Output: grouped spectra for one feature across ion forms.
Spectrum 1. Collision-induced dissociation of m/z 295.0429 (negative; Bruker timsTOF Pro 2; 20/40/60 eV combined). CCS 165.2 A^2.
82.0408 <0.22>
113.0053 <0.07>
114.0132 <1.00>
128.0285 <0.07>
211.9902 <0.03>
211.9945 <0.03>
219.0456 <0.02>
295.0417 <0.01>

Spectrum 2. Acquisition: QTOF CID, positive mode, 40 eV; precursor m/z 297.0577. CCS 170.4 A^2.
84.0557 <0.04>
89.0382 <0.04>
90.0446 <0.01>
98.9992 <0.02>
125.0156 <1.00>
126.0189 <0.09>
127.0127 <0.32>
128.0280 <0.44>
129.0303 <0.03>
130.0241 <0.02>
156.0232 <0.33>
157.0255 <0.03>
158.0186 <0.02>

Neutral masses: 296.0502 from 295.0429 as [M-H]-; 296.0504 from 297.0577 as [M+H]+.
1. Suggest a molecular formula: C12H13ClN4OS
2. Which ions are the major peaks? from the [M-H]- precursor, 128.0285 C4H6N3S-; 114.0132 C3H4N3S-; 82.0408 C3H4N3-
3. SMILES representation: Cn1cnnc1SCC(=O)NCc1ccc(Cl)cc1
